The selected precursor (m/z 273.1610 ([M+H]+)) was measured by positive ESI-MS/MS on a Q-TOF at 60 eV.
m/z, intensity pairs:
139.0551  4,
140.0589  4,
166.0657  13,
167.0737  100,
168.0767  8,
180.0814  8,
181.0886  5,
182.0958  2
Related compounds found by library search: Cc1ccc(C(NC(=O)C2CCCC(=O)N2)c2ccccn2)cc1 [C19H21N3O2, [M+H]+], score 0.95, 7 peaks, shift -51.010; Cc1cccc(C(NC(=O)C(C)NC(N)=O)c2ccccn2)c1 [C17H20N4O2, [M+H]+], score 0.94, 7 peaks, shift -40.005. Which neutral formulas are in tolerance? C13H21FN2O3 (+0.4 ppm), C15H25ClO2 (-2.1 ppm), C16H20N2O2 (+4.6 ppm); 15 CHNOPSFCl formulas within 10 ppm. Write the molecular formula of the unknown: C16H20N2O2. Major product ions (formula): 181.0886 C13H11N+, 180.0814 C13H10N+, 167.0737 C12H9N+, 166.0657 C12H8N+. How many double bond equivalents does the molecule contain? 8. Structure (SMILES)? Cc1ccc(C(NCC(O)CO)c2ccccn2)cc1.
